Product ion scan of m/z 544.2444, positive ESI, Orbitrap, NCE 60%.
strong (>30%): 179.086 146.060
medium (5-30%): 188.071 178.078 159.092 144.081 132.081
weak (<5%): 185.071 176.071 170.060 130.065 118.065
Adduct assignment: [M+NH4]+. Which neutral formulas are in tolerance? C31H30N2O6 (+0.4 ppm), C25H36F5O2PS (+2.3 ppm), C23H34F4N2O5S (-3.6 ppm), C25H32F2N2O8 (-4.0 ppm), C19H40ClFN2O9S (-4.1 ppm); 210 CHNOPSFCl formulas within 5 ppm. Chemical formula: C31H30N2O6. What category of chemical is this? Benzenoids > Fluorenes. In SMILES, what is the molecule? CC(C)(C)OC(=O)n1cc(CC(NC(=O)OCC2c3ccccc3-c3ccccc32)C(=O)O)c2ccccc21. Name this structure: Fmoc-D-Trp(Boc)-OH.
